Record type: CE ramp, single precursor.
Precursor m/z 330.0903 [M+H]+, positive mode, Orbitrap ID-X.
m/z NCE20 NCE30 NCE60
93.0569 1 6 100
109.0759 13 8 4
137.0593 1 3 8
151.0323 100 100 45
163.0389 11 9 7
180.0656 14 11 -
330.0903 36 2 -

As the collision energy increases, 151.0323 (C7H7N2S+) gives way to 93.0569 (C6H7N+) as the dominant ion.
Molecular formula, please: C16H15N3O3S
Can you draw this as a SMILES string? O=C(NC(=S)NCc1cccnc1)c1ccc2c(c1)OCCO2
